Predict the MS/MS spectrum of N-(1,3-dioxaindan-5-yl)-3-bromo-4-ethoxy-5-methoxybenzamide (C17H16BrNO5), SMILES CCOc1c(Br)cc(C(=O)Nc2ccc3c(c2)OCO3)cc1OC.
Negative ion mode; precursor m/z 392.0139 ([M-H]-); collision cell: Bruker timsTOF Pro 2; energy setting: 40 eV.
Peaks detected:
78.919 100 Br-
347.950 46 C14H7BrNO5-
361.968 22 C15H9BrNO5-
346.945 14 C14H6BrNO5-
318.946 14
333.974 8 C14H9BrNO4-
135.033 7 C7H5NO2-
134.026 5 C7H4NO2-
319.956 4 C13H7BrNO4-
184.922 3
333.981 3
303.960 2
132.009 2 C7H2NO2-
CCS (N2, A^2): 188.4
